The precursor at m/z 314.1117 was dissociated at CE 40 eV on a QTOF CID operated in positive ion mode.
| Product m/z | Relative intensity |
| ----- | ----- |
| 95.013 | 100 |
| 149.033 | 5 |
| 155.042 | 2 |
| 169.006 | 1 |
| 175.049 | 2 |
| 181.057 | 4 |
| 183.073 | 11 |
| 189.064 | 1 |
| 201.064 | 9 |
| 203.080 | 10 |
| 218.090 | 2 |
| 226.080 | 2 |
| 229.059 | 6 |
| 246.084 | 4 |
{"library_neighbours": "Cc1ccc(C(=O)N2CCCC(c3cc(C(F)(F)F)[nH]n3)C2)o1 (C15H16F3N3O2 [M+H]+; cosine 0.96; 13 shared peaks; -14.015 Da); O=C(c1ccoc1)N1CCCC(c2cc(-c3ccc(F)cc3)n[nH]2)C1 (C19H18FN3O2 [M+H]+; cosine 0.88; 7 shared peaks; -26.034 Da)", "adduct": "[M+H]+", "candidate_formulas": "C11H24ClN3OS2 (-1.6 ppm), C11H15F4N3O3 (-1.7 ppm), C14H14F3N3O2 (+2.0 ppm), C11H18F3N3O2S (-8.8 ppm); 46 CHNOPSFCl formulas within 10 ppm", "formula": "C14H14F3N3O2", "fragments": "229.059 C10H8F3N2O+, 203.080 C9H10F3N2+, 201.064 C9H8F3N2+, 183.073 C9H9F2N2+, 95.013 C5H3O2+", "smiles": "O=C(c1ccco1)N1CCCC(c2cc(C(F)(F)F)[nH]n2)C1"}
